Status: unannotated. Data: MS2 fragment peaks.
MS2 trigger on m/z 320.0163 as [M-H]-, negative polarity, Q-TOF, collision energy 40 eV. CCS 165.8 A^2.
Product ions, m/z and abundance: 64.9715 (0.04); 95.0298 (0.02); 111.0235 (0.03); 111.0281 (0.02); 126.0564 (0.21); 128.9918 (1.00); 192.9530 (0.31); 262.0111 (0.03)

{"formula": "C12H13ClFNO4S", "smiles": "O=C(O)CN(CC1CC1)S(=O)(=O)c1ccc(F)cc1Cl"}
